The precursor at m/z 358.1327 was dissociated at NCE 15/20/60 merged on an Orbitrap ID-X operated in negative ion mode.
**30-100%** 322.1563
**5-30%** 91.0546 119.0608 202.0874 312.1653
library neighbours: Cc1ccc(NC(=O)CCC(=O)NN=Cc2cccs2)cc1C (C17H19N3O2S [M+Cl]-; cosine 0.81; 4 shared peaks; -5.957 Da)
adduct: [M+Cl]-
neutral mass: 323.1634
candidate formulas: C19H21N3O2 (-0.2 ppm), C11H22F5N3O2 (+0.2 ppm), C12H18FN9O (+4.5 ppm); 14 CHNOPSFCl formulas within 5 ppm
formula: C19H21N3O2
neutral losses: ClH (hydrogen chloride) to 322.1563
smiles: CC(C)C(NC(=O)c1ccccc1)C(=O)NN=Cc1ccccc1
